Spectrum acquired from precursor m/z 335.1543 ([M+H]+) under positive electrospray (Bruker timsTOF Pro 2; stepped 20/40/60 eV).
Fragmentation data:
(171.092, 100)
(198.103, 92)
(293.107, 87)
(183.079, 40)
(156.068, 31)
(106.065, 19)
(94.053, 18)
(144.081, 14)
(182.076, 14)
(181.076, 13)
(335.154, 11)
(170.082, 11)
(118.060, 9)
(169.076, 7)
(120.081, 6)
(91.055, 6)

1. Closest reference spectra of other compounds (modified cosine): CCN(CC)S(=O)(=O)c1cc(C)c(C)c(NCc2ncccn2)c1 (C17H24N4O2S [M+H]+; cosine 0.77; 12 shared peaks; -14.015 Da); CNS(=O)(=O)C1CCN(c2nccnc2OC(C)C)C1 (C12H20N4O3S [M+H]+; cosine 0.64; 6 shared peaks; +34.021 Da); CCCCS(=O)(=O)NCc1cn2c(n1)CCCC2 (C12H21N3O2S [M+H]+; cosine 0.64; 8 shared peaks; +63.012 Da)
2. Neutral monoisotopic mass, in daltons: 334.1463
3. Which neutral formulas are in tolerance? C11H25F3N4S2 (-0.7 ppm), C16H22N4O2S (+2.0 ppm), C15H26O6S (+6.0 ppm), C15H27Cl2F3 (+8.5 ppm), C9H23FN4O8 (-8.9 ppm); 53 CHNOPSFCl formulas within 10 ppm
4. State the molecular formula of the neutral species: C16H22N4O2S
5. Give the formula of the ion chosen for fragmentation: C16H23N4O2S+
6. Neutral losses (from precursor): C3H6 (propene) to 293.107
7. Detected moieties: aniline nitrogen, sulfonamide, benzene ring, pyrimidine
8. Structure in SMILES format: Cc1ccc(S(=O)(=O)N(C)C(C)C)cc1NCc1ncccn1
9. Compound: N,4-dimethyl-N-(propan-2-yl)-3-{[(pyrimidin-2-yl)methyl]amino}benzene-1-sulfonamide
